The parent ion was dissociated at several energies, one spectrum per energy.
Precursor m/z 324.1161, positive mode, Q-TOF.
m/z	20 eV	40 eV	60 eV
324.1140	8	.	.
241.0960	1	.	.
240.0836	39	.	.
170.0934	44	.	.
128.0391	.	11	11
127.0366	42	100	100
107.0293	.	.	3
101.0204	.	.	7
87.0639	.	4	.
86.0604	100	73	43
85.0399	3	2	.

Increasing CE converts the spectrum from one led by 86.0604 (C4H8NO+) to one led by 127.0366 (C7H5F2+).
1. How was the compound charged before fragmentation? [M+H]+
2. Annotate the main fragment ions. 240.0836 C12H12F2NO2+, 127.0366 C7H5F2+, 86.0604 C4H8NO+
3. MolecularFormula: C15H15F2N3O3
4. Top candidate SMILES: Cc1noc(C2COCCN2C(=O)Cc2ccc(F)cc2F)n1
5. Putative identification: 2-(2,4-difluorophenyl)-1-[3-(3-methyl-1,2,4-oxadiazol-5-yl)morpholin-4-yl]ethan-1-one
